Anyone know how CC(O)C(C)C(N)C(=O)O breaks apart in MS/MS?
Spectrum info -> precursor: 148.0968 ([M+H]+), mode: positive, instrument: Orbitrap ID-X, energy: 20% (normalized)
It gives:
m=58.065;h=33.7  m=74.024;h=100.0  m=84.081;h=37.9  m=95.049;h=4.7  m=102.091;h=17.9  m=113.060;h=6.6  m=130.086;h=14.3  m=148.097;h=10.2
